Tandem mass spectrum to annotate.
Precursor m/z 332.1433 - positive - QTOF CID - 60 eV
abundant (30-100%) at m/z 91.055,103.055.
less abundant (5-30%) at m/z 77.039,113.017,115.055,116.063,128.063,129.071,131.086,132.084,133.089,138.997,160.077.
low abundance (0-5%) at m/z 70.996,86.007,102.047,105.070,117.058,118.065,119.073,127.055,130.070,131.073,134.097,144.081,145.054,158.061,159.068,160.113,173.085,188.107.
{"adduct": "[M+H]+", "precursor_ion": "C17H22N3O2S+", "formula": "C17H21N3O2S", "groups": "methoxy; urea; benzene ring; thiazole", "name": "1-[4-(methoxymethyl)-1,3-thiazol-2-yl]-3-methyl-3-[(1-phenylcyclopropyl)methyl]urea", "smiles": "COCc1csc(NC(=O)N(C)CC2(c3ccccc3)CC2)n1"}
